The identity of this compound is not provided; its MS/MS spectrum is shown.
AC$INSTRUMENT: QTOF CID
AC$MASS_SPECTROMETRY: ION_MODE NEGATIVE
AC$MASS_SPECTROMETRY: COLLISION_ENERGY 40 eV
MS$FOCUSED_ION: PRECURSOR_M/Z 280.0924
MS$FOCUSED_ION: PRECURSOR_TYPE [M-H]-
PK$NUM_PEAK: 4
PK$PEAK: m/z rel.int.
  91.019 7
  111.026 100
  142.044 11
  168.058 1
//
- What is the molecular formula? C13H16FN3OS
- Structure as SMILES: CC(C)c1nnc(SCCOc2ccc(F)cc2)[nH]1
